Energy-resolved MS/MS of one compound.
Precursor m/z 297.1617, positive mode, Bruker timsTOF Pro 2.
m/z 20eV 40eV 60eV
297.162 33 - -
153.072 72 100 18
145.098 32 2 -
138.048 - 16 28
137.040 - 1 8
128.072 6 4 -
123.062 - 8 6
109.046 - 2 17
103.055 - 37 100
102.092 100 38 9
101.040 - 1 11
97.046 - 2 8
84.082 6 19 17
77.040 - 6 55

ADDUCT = [M+H]+
FRAGMENTS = 153.072 C9H10FO+; 145.098 C6H13N2O2+; 138.048 C8H7FO+; 109.046 C7H6F+; 102.092 C5H12NO+; 84.082 C5H10N+
FORMULA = C15H21FN2O3
SMILES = COc1cccc(F)c1C(C)NC(=O)N1CCCC1CO
NAME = (2R)-N-[1-(2-fluoro-6-methoxyphenyl)ethyl]-2-(hydroxymethyl)pyrrolidine-1-carboxamide
